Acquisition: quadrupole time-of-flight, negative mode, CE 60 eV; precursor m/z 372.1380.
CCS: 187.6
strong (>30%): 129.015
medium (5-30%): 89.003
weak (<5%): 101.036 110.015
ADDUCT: [M+HCOO]-
NEUTRAL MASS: 327.1394
CANDIDATE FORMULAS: C15H19F2N3O3 (+1.1 ppm), C13H21F4N3S (+1.7 ppm), C18H21N3OS (-2.3 ppm), C15H22FN3O2S (-5.7 ppm); 41 CHNOPSFCl formulas within 10 ppm
FORMULA: C15H19F2N3O3
FRAGMENTS: 129.015 C6H3F2O-, 89.003 C6HO-
NAME: 3-[2-(3,4-difluorophenoxy)ethyl]-1-(2-oxoazepan-3-yl)urea
SMILES: O=C(NCCOc1ccc(F)c(F)c1)NC1CCCCNC1=O
